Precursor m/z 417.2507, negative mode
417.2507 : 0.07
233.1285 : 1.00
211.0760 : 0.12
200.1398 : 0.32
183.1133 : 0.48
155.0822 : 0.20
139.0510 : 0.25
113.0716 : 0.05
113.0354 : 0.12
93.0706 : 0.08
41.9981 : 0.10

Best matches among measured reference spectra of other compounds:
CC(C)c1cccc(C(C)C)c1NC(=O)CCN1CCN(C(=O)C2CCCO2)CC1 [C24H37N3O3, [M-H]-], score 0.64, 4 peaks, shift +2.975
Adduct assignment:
[M-H]-
Elemental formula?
C22H34N4O4
Molecular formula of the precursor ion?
C22H33N4O4-
Class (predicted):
Amino acids, peptides, and analogues
Output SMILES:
CC=CC=CC=CC(=O)N(C)C(C(=O)NC(C)C(=O)N1CCCC1C(N)=O)C(C)C
MS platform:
Orbitrap ID-X
Energy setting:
NCE 30
